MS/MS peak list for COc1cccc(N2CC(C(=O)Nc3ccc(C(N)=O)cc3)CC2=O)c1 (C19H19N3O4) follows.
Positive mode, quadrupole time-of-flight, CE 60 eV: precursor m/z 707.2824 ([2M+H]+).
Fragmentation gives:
337.1179 (0.43)
202.0499 (0.37)
137.0713 (0.33)
136.0761 (1.00)
108.0555 (0.06)
Ion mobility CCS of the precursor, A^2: 200.6
